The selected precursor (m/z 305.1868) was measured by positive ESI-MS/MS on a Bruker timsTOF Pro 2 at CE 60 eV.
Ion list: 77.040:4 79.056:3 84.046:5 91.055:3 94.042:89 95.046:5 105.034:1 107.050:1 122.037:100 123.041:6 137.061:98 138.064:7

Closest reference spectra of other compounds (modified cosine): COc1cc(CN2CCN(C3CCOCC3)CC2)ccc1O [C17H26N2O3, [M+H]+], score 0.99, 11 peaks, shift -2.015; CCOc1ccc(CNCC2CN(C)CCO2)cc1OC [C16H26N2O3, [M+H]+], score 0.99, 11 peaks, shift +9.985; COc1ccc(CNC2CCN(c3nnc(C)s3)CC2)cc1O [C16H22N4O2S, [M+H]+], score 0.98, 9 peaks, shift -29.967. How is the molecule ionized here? [M+H]+. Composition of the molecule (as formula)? C17H24N2O3. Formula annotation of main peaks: 137.061 C8H9O2+, 122.037 C7H6O2+, 94.042 C6H6O+. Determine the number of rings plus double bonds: 7. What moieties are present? methoxy; urea; benzene ring. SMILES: COc1ccc(CNC(=O)N2CCC2)cc1OC1CCCC1.
